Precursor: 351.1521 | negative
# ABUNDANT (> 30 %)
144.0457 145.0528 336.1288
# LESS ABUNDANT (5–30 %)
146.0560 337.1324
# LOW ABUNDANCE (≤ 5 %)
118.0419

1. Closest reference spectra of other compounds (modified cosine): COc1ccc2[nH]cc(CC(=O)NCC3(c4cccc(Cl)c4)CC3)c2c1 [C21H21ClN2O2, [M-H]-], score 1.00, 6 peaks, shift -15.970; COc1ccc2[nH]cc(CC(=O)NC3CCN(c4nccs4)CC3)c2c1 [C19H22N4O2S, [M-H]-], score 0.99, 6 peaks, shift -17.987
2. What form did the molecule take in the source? [M-H]-
3. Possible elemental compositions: C21H21FN2O2 (+1.9 ppm), C10H21FN8O5 (-7.1 ppm), C11H25ClN8OS (+9.4 ppm); 60 CHNOPSFCl formulas within 10 ppm
4. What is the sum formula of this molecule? C21H21FN2O2
5. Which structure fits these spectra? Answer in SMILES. COc1ccc2[nH]cc(CC(=O)NCC3(c4cccc(F)c4)CC3)c2c1
6. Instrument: Bruker timsTOF Pro 2
7. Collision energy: 40 eV
8. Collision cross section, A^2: 181.0
